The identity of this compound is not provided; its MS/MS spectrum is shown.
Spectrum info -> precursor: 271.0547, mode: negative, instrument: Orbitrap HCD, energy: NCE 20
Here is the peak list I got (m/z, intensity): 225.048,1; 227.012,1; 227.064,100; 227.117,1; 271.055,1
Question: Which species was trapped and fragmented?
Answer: [M-H]-
Question: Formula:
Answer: C14H12N2O2S
Question: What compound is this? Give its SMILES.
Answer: Cc1cc(C)c2c(-n3cccc3)c(C(=O)O)sc2n1
